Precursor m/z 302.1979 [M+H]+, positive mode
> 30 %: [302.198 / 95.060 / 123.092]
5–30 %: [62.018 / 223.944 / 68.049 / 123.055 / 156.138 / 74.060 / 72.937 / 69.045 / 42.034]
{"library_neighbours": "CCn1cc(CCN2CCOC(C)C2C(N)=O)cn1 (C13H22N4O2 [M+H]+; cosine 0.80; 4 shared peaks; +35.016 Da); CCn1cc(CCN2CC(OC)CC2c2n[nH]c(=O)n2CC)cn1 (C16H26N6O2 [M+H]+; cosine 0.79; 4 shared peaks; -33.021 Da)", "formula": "C16H23N5O", "fragments": "123.092 C7H11N2+, 95.060 C5H7N2+, 68.049 C4H6N+", "rdbe": "8", "smiles": "c1nc2c(c(OCC)n1)CN(CCc1cnn(CC)c1)CC2", "instrument": "Orbitrap ID-X, MSn scans merged into one pseudo-MS2", "collision_energy": "NCE 15/20/30/40/60 merged"}
